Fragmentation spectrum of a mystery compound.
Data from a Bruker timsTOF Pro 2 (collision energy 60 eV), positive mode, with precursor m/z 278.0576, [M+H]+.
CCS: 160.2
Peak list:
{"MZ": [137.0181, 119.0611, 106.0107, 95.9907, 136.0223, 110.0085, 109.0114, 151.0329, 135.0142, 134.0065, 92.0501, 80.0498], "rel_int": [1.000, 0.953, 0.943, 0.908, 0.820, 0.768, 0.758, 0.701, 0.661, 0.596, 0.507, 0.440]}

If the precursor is [M+H]+, then M = 278.0576 - 1.0073 = 277.0503 Da.
Mass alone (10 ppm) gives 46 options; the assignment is C10H10F3N3OS, error +2.4 ppm, RDBE 6.
Annotated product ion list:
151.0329 C7H7N2S+, loss of C3H4F3NO
106.0107 C3H2F2NO+, loss of C7H9FN2S
Our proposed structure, Cc1nn(C)c2sc(C(=O)NCC(F)(F)F)cc12, matches the formula C10H10F3N3OS.
